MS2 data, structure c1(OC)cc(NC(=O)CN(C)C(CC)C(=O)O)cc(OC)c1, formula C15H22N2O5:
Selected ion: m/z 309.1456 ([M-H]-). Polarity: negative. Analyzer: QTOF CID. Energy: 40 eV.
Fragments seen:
strong (30-100%)	137.0485 [C7H7NO2-] / 152.0723 [C8H10NO2-] / 164.0357 [C8H6NO3-]
medium (5-30%)	149.0118 / 163.0277 [C8H5NO3-] / 178.0511 [C9H8NO3-] / 223.1091 [C11H15N2O3-] / 265.1563 [C14H21N2O3-]
CCS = 177.0
